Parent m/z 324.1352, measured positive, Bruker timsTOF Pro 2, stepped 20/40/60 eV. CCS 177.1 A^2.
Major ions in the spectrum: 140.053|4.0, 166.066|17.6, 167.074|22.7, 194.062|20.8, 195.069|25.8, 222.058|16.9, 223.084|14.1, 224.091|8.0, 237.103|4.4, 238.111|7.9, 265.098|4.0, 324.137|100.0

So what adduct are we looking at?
[M+H]+
What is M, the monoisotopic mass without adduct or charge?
323.1270
Can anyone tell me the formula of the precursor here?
C18H18N3O3+
Major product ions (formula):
265.098 C16H13N2O2+; 238.111 C15H14N2O+; 237.103 C15H13N2O+; 195.069 C13H9NO+; 194.062 C13H8NO+; 167.074 C12H9N+; 166.066 C12H8N+
What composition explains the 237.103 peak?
C15H13N2O+
Neutral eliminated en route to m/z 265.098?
C2H5NO
Elemental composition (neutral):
C18H17N3O3
Calculate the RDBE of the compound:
12
What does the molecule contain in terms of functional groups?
amide; benzene ring; pyridine; furan
Proposed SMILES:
CNC(=O)CN(C)C(=O)c1cc(-c2ccco2)nc2ccccc12
So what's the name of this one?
2-{1-[2-(furan-2-yl)quinolin-4-yl]-N-methylformamido}-N-methylacetamide
